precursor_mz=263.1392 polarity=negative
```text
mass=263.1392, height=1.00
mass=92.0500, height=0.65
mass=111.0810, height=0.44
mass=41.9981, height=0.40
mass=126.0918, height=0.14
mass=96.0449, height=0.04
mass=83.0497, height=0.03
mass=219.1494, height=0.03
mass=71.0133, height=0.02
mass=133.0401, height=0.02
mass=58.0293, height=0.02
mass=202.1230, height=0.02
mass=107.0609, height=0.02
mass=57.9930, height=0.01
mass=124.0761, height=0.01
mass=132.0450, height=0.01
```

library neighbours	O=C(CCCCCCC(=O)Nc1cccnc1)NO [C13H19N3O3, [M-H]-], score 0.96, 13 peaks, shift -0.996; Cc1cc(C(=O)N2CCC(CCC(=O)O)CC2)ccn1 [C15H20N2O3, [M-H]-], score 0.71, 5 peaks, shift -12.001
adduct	[M-H]-
candidate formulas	C9H21ClN6O (-0.2 ppm), C8H21N6O2P (+0.4 ppm), C14H23ClF2 (+3.2 ppm), C14H20N2O3 (-3.5 ppm); 6 CHNOPSFCl formulas within 5 ppm
formula	C14H20N2O3
fragments	111.0810 C7H11O-, 92.0500 C6H6N-, 41.9981 CNO-
diagnostic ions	41.9981 = cyanate
rdbe	6
name	Vorinostat
smiles	O=C(CCCCCCC(=O)Nc1ccccc1)NO
instrument	Orbitrap ID-X
collision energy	NCE 20/30/60 merged
